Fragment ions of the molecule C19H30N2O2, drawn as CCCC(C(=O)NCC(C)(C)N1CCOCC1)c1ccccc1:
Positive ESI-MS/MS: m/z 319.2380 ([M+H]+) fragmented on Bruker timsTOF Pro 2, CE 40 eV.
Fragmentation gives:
Dominant, 30-100%: m/z 91.0545 [C7H7+]
Intermediate, 5-30%: m/z 72.0810 [C4H10N+] / 88.0759 [C4H10NO+] / 133.1017 [C10H13+]
Minor, 0-5%: m/z 232.1703 [C15H22NO+]
